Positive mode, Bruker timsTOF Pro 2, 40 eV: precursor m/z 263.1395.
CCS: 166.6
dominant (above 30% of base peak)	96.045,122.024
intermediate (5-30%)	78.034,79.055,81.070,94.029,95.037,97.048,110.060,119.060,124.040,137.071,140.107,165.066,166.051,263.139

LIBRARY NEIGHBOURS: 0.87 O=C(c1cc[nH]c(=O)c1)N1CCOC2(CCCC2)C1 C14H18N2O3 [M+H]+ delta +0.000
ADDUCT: [M+H]+
CANDIDATE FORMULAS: C14H18N2O3 (+1.8 ppm), C12H20F2N2S (+2.7 ppm), C13H23ClO3 (-5.1 ppm); 13 CHNOPSFCl formulas within 10 ppm
FORMULA: C14H18N2O3
PRECURSOR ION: C14H19N2O3+
SMILES: O=C(c1cc[nH]c(=O)c1)N1CCOC2CCCCC21
